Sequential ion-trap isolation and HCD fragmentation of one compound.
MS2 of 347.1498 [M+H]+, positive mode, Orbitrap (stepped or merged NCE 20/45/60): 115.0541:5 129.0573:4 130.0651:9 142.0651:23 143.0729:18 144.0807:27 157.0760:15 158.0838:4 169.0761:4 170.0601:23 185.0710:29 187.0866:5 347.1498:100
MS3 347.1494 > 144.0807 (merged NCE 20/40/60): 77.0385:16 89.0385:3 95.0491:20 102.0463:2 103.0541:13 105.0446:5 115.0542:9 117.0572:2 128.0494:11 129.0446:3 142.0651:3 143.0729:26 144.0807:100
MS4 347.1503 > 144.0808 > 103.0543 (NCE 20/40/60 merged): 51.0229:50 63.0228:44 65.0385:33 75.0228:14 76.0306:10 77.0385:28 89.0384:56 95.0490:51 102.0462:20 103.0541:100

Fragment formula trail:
C20H19N4O2+ -(C10H9N3O2)-> C10H10N+ -(C2H3N)-> C8H7+
{"formula": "C20H18N4O2", "smiles": "CC(=O)Nc1ccc(C=NNC(=O)c2cc3ccccc3nc2C)cc1"}
